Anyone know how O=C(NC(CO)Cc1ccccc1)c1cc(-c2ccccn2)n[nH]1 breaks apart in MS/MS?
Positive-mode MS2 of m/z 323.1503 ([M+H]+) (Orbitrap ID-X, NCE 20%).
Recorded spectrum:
[91.0541,89] C7H7+
[117.0697,221] C9H9+
[134.0963,239] C9H12N+
[171.0666,36] C9H7N4+
[172.0505,112] C9H6N3O+
[189.0770,217] C9H9N4O+
[190.0610,649]
[305.1397,262] C18H17N4O+
[323.1500,1000] C18H19N4O2+
